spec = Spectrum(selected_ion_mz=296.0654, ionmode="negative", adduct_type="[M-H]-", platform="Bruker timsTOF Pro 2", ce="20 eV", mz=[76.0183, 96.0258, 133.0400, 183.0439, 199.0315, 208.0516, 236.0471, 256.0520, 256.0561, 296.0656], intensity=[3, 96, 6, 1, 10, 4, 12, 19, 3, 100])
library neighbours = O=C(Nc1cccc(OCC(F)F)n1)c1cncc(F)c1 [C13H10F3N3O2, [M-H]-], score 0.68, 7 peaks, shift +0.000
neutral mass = 297.0725
formula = C13H10F3N3O2
fragments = 256.0520 C13H7FN3O2-; 236.0471 C13H6N3O2-; 208.0516 C12H6N3O-; 199.0315 C11H4FN2O-; 133.0400 C7H5N2O-; 96.0258 C5H3FN-
rdbe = 9
groups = amide; pyridine; aryl fluoride
smiles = O=C(Nc1cccc(OCC(F)F)n1)c1ccncc1F
